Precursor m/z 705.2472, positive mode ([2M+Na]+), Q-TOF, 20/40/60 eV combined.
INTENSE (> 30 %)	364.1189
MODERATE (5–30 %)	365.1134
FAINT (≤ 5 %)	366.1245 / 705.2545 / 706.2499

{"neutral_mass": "341.1288", "formula": "C17H16FN5O2"}
